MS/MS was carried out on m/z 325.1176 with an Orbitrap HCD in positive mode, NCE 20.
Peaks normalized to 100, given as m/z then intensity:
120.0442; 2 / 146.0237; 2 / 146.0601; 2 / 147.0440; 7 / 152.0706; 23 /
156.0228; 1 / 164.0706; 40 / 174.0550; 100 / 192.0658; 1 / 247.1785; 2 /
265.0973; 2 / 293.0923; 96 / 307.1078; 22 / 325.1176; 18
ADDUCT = [M+H]+
FORMULA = C18H16N2O4
SMILES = c1cc(C)cc2c(CC(=O)Nc3cccc(C(=O)OC)c3)noc12
